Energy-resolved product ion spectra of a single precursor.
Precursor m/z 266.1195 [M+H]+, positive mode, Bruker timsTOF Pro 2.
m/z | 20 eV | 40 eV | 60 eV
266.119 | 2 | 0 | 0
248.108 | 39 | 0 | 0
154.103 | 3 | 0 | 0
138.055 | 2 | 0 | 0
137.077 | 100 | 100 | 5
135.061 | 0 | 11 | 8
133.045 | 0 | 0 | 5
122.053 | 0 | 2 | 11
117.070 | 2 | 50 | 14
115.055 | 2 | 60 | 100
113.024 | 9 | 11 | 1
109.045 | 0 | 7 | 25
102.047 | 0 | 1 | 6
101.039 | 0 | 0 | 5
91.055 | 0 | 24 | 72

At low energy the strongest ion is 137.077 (C9H10F+), but at high energy 115.055 (C9H7+) outgrows it.
Fragments: 248.108 C14H15FNO2+; 137.077 C9H10F+; 135.061 C9H8F+; 122.053 C8H7F+; 117.070 C9H9+; 115.055 C9H7+; 113.024 C5H5O3+; 109.045 C7H6F+
Formula: C14H16FNO3
Name: 2-{[2-(4-fluoro-2-methylphenyl)ethyl]carbamoyl}cyclopropane-1-carboxylic acid
Smiles: Cc1cc(F)ccc1CCNC(=O)C1CC1C(=O)O
